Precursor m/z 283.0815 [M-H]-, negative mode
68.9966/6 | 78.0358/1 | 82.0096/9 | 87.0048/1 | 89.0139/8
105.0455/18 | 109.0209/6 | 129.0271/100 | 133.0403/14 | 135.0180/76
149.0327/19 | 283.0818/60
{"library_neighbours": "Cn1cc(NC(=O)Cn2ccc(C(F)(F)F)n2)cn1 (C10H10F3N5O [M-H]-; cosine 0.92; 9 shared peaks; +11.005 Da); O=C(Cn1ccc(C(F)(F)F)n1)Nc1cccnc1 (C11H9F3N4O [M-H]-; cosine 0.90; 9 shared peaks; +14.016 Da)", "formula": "C12H11F3N4O", "fragments": "149.0327 C5H4F3N2-; 135.0180 C4H2F3N2-; 133.0403 C7H5N2O-; 129.0271 C5H3F2N2-; 109.0209 C5H2FN2-; 105.0455 C6H5N2-; 89.0139 C5HN2-; 68.9966 CF3-", "smiles": "c1ccncc1CNC(=O)Cn1ccc(C(F)(F)F)n1", "name": "N-[(pyridin-3-yl)methyl]-2-[3-(trifluoromethyl)-1H-pyrazol-1-yl]acetamide", "instrument": "Bruker timsTOF Pro 2", "collision_energy": "stepped 20/40/60 eV", "ccs": "161.6"}
